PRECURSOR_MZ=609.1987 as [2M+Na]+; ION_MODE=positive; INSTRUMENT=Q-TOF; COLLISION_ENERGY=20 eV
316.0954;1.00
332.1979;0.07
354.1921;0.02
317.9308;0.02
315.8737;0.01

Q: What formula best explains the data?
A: C18H15NO3
Q: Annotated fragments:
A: 316.0954 C18H15NNaO3+
